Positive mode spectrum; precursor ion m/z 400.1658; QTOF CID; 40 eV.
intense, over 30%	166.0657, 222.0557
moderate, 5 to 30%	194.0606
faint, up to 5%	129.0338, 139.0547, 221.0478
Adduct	[M+H]+
Candidate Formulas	C24H21N3O3 (+0.6 ppm), C24H21F4N (-6.2 ppm), C25H19F2N3 (+9.6 ppm), C18H27FN3O2PS (+9.9 ppm); 114 CHNOPSFCl formulas within 10 ppm
Formula	C24H21N3O3
Precursor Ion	C24H22N3O3+
Smiles	c1(-c2onc3ccc(C(=O)Nc4ccccc4N4CCOCC4)cc23)ccccc1
Name	N-[2-(morpholin-4-yl)phenyl]-3-phenyl-2,1-benzoxazole-5-carboxamide
